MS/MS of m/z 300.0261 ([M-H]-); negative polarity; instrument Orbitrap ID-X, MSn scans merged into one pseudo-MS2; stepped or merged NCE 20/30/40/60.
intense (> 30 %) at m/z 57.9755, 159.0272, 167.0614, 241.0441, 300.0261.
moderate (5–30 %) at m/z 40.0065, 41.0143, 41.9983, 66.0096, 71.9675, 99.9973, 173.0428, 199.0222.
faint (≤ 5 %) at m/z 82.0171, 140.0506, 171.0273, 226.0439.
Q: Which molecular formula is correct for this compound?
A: C14H11N3OS2
Q: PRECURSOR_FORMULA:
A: C14H10N3OS2-
Q: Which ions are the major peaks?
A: 199.0222 C12H7OS-, 173.0428 C11H9S-, 159.0272 C10H7S-, 99.9973 C2H2N3S-, 71.9675 C2OS-, 57.9755 CNS-, 41.9983 CNO-
Q: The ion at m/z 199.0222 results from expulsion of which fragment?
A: C2H3N3S
Q: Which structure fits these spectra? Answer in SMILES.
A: O=C(CSc1ccc2ccccc2c1)Nc1nncs1
Q: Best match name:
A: 2-(2-naphthylsulfanyl)-N-(1,3,4-thiadiazol-2-yl)acetamide
